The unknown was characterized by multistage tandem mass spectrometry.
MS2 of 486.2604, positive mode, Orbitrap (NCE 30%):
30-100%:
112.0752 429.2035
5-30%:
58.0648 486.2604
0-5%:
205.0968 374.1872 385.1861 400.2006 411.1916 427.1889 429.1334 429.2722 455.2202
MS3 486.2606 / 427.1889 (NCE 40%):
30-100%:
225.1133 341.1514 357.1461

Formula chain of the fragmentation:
C27H32N7O2+, minus C3H9N gives C24H23N6O2+
Question: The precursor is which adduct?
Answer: [M+H]+
Question: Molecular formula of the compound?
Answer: C27H31N7O2
Question: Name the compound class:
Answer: Benzene and substituted derivatives / Anilides
Question: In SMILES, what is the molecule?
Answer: C=CC(=O)Nc1cc(Nc2nccc(-c3cn(C)c4ccccc34)n2)c(OC)cc1N(C)CCNC
